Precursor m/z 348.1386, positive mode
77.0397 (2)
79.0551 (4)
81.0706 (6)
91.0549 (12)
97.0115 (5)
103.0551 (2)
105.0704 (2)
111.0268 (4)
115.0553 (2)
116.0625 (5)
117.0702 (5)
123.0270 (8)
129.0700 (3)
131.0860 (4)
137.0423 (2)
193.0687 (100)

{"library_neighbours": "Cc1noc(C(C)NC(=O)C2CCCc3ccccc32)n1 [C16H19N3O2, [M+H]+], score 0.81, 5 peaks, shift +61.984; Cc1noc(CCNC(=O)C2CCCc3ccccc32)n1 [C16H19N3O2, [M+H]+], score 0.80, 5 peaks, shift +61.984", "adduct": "[M+H]+", "neutral_mass": "347.1304", "candidate_formulas": "C14H22FN3O4S (-0.5 ppm), C14H19F6NO2 (-1.9 ppm), C15H26NO4PS (-2.0 ppm), C17H21N3O3S (+2.8 ppm); 72 CHNOPSFCl formulas within 10 ppm", "formula": "C17H21N3O3S", "fragments": "193.0687 C11H13OS+; 123.0270 C7H7S+; 81.0706 C6H9+", "smiles": "O=C(c1csc(C2CCCCC2)c1)N1CCOCC1c1ncon1", "name": "4-(5-cyclohexylthiophene-3-carbonyl)-3-(1,2,4-oxadiazol-3-yl)morpholine", "instrument": "Bruker timsTOF Pro 2", "collision_energy": "60 eV", "ccs": "249.3"}
